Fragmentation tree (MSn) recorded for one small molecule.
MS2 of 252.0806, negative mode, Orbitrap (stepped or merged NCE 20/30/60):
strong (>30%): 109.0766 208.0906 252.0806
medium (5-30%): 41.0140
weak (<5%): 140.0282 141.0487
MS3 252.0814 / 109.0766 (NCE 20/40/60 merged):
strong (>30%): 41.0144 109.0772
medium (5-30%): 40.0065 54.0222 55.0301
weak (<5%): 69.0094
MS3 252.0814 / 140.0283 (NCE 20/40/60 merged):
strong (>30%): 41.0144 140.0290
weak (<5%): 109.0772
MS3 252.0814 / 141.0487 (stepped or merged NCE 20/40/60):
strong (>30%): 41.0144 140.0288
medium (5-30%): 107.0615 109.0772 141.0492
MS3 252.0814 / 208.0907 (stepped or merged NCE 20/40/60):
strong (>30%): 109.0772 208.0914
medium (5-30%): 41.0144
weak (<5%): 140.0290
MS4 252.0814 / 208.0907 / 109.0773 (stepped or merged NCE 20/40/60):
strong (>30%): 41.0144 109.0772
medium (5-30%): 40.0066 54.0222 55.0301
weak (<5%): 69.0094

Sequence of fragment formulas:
C11H14N3O2S-, minus C6H8O2 gives C5H6N3S-
C11H14N3O2S-, minus CO2 gives C10H14N3S-
What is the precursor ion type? [M-H]-
Best-fit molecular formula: C11H15N3O2S
Write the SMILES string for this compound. O=C(O)C1CCCN(c2nc(C3CC3)ns2)C1
